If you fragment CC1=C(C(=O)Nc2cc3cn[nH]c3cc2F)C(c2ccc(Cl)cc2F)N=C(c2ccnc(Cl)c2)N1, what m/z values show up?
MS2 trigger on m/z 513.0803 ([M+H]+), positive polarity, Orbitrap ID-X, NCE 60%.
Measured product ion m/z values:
146.053=67,152.062=63,155.006=45,176.027=43,176.062=71,183.001=100,196.033=54,204.022=43
